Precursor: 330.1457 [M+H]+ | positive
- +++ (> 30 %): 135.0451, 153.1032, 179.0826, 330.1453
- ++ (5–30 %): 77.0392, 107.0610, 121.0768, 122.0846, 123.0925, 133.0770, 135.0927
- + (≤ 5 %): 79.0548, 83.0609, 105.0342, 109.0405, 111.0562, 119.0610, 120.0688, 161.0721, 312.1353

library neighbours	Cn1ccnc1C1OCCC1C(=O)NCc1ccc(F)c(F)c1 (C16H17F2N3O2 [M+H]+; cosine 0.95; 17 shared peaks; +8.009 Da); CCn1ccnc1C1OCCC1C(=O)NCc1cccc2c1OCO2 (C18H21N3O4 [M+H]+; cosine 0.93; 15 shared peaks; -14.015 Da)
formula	C17H19N3O4
diagnostic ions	77.0392 = phenyl
smiles	Cn1ccnc1C1OCCC1C(=O)NCc1cccc2c1OCO2
instrument	Bruker timsTOF Pro 2
collision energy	20/40/60 eV combined
ccs	178.3
